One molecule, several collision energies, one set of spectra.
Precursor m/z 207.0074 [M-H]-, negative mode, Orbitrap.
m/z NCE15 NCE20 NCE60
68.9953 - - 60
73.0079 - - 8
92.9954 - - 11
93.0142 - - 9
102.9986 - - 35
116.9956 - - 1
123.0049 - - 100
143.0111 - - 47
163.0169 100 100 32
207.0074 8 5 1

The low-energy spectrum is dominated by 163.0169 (C7H3F4-), the high-energy spectrum by 123.0049 (C7HF2-).
- Give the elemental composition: C8H4F4O2
- Structural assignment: O=C(O)c1ccc(F)cc1C(F)(F)F
- Name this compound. 4-Fluoro-2-(trifluoromethyl)benzoic acid
